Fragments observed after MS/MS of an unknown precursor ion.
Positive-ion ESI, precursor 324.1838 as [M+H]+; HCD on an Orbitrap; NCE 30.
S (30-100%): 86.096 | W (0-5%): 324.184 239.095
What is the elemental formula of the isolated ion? C17H27ClN3O+. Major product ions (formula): 86.096 C5H12N+. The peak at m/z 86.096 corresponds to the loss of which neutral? C12H15ClN2O. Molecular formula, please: C17H26ClN3O. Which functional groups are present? amide; tertiary amine; benzene ring; pyrrolidine; aryl chloride. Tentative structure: CCC(C(=O)NC1CCN(C)C1c1ccc(Cl)cc1)N(C)C.
